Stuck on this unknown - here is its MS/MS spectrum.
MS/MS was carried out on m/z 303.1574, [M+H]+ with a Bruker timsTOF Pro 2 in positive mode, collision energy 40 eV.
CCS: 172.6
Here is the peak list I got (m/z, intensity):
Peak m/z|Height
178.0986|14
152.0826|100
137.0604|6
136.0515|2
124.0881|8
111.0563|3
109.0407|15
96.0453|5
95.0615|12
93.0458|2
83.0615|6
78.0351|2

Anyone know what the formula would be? C14H18N6O2. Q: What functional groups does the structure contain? methoxy, piperazine, pyrimidine. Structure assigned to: 4-methoxy-2-[4-(4-methoxypyrimidin-2-yl)piperazin-1-yl]pyrimidine. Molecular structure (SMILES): C1CN(c2nccc(OC)n2)CCN1c1nccc(OC)n1.
